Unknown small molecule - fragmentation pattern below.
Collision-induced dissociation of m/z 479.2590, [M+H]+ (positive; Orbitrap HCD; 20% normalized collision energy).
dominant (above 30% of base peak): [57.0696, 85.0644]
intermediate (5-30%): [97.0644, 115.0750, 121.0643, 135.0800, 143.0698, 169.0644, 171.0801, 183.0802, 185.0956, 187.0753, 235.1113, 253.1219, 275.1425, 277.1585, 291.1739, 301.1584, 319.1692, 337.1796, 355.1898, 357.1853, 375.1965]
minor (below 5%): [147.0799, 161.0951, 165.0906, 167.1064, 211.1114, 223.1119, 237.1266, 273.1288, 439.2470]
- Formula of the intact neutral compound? C27H36F2O5
- IHD? 9
- Which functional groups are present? ester, ketone, alcohol, steroid-type tetracycle
- Suggested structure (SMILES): CCCCC(=O)OCC(=O)C1C(C)CC2C3CC(F)C4=CC(=O)C=CC4(C)C3(F)C(O)CC21C
- Library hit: diflucortolone valerate
